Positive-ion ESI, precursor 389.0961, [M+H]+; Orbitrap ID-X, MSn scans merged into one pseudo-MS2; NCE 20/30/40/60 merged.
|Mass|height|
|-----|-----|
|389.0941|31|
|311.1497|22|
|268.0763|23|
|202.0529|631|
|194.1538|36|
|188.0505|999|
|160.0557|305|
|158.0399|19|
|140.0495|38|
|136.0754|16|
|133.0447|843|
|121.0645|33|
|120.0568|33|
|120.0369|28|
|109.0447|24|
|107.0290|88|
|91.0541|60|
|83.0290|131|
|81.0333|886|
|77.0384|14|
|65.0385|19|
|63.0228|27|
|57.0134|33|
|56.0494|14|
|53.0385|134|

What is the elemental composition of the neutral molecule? C19H17FN2O4S
Predicted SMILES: O=C(c1cc(-c2ccc(F)cc2)c[nH]1)N1CC(S(=O)(=O)Cc2ccco2)C1
